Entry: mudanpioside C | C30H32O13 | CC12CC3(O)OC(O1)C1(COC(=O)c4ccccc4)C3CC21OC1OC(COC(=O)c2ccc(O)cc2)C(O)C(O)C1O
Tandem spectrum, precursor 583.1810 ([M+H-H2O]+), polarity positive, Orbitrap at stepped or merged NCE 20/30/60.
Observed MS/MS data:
> [81.034,0.11] [C5H5O+]
> [85.028,0.05] [C4H5O2+]
> [95.049,0.09] [C6H7O+]
> [97.028,0.06] [C5H5O2+]
> [109.028,0.05] [C6H5O2+]
> [121.028,1.00] [C7H5O2+]
> [127.039,0.05] [C6H7O3+]
> [139.039,0.20] [C7H7O3+]
> [151.075,0.10] [C9H11O2+]
> [179.071,0.16] [C10H11O3+]
> [265.071,0.24] [C13H13O6+]
> [283.083,0.23]
